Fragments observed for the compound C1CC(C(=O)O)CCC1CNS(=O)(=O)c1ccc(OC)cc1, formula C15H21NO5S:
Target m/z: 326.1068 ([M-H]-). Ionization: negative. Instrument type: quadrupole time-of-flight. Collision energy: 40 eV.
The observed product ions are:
186.0228:999 184.0069:85 170.9998:665 155.9873:76 108.0218:80 107.0375:364 93.0344:107 92.0263:28
Ion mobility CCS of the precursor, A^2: 168.6
